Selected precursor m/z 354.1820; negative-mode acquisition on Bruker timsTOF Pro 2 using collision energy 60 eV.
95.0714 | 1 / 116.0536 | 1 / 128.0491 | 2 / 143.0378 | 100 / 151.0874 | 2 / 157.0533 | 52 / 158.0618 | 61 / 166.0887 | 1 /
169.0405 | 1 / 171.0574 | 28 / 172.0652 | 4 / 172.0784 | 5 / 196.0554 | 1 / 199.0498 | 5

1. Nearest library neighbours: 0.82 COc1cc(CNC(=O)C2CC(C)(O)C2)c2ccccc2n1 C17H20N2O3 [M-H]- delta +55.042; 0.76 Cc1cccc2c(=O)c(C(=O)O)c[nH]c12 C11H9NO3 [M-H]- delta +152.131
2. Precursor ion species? [M-H]-
3. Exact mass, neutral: 355.1896
4. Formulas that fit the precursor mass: C20H25N3O3 (-0.9 ppm), C15H25F4N3O2 (+2.8 ppm), C17H35Cl2NS (+7.2 ppm); 44 CHNOPSFCl formulas within 10 ppm
5. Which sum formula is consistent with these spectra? C20H25N3O3
6. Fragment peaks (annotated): 172.0784 C11H10NO-; 171.0574 C10H7N2O-; 158.0618 C10H8NO-; 157.0533 C10H7NO-; 143.0378 C9H5NO-
7. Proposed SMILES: COc1cc(CNC(=O)C(NC(C)=O)C2CCCC2)c2ccccc2n1
8. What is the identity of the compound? 2-cyclopentyl-2-acetamido-N-[(2-methoxyquinolin-4-yl)methyl]acetamide
